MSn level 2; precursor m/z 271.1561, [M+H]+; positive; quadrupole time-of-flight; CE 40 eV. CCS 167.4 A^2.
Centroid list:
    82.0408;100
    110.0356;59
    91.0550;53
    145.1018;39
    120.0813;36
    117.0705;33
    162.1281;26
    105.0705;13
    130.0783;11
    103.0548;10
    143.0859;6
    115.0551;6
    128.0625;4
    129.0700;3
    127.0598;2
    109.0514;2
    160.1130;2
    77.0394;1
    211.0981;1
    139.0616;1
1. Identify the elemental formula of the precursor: C15H19N4O+
2. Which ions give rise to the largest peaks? 110.0356 C4H4N3O+; 91.0550 C7H7+; 82.0408 C3H4N3+
3. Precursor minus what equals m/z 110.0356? C11H15N
4. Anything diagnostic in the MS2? 91.0550 = benzyl/tropylium
5. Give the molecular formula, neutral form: C15H18N4O
6. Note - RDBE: 9
7. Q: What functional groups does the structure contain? amide; benzene ring; pyrrolidine
8. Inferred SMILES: CC1CC(c2ccccc2)CN1C(=O)Cc1nc[nH]n1
